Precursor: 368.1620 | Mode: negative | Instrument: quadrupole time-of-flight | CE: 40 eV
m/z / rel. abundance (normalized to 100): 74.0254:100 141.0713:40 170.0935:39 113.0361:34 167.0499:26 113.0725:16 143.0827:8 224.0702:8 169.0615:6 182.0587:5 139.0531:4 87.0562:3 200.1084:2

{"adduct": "[M-H]-", "formula": "C20H23N3O4", "smiles": "CNC(=O)C1COCCN1C(=O)CNC(=O)Cc1cccc2ccccc12"}
